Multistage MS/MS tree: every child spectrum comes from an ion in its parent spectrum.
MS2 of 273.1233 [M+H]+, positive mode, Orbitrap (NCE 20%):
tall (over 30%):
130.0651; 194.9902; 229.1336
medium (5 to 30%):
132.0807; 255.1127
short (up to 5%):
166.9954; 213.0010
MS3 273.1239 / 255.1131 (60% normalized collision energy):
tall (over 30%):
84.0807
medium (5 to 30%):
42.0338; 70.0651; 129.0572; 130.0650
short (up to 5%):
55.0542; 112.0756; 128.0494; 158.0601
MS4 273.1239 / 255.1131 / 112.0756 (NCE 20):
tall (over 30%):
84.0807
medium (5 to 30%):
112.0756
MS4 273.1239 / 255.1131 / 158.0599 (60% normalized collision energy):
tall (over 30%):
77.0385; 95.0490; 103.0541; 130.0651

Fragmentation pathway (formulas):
C15H17N2O3+, minus H2O gives C15H15N2O2+, minus C9H5NO gives C6H10NO+
C15H17N2O3+, minus H2O gives C15H15N2O2+, minus C5H7NO gives C10H8NO+
From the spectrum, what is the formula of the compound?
C15H16N2O3
SMILES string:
O=C(O)c1cn(CC(=O)N2CCCC2)c2ccccc12
